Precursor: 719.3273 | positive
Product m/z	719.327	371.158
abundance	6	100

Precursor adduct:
[2M+Na]+
Candidate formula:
C18H24N2O5
Instrument:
Bruker timsTOF Pro 2
Energy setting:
20 eV
Collision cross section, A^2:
265.8
